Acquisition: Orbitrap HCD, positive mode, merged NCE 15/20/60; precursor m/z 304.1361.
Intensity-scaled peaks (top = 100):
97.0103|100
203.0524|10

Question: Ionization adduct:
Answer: [M+H]+
Question: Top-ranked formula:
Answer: C17H21NO2S
Question: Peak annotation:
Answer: 203.0524 C12H11OS+, 97.0103 C5H5S+
Question: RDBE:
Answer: 8
Question: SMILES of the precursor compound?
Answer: c1csc(COc2ccc(CNCC3CCCO3)cc2)c1
